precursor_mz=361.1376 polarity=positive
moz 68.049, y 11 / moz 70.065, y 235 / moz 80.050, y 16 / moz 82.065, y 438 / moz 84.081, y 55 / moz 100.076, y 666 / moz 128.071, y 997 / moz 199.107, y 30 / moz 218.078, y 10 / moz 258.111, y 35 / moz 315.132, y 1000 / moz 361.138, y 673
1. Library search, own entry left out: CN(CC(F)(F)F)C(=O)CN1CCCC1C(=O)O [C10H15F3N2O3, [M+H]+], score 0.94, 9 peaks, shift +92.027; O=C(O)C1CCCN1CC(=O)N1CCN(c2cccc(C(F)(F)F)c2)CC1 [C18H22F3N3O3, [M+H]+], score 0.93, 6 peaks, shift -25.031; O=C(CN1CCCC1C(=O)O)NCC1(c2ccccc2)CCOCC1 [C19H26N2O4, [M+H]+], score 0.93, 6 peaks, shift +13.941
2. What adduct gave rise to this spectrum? [M+H]+
3. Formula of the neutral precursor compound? C16H19F3N2O4
4. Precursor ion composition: C16H20F3N2O4+
5. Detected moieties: carboxylic acid, amide, tertiary amine, benzene ring, pyrrolidine, trifluoromethyl
6. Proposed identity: 1-[({2-[4-(trifluoromethyl)phenoxy]ethyl}carbamoyl)methyl]pyrrolidine-2-carboxylic acid
7. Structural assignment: O=C(CN1CCCC1C(=O)O)NCCOc1ccc(C(F)(F)F)cc1
8. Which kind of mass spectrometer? Bruker timsTOF Pro 2
9. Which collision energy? 20/40/60 eV combined
10. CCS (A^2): 177.0
